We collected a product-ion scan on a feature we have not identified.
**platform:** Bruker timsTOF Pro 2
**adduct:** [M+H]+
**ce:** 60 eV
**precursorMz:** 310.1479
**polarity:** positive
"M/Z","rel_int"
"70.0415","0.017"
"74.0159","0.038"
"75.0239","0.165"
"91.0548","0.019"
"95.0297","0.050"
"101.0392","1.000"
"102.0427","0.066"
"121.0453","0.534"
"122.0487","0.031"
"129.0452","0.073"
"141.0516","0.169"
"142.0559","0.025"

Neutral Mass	309.1401
Precursor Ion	C14H18F2N5O+
Fragments	141.0516 C8H7F2+; 121.0453 C8H6F+; 95.0297 C6H4F+
Formula	C14H17F2N5O
Rdbe	8
Groups	urea; benzene ring; aryl fluoride
Smiles	CC(Cn1cncn1)NC(=O)NCCc1cc(F)ccc1F
Name	1-[2-(2,5-difluorophenyl)ethyl]-3-[1-(1H-1,2,4-triazol-1-yl)propan-2-yl]urea
